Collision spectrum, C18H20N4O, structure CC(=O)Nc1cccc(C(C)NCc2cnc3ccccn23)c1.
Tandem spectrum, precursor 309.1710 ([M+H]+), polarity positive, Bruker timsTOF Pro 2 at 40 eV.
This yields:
(162.092 9.5)
(131.061 23.4)
(120.081 9.8)
(119.061 100.0)
(78.035 4.5)
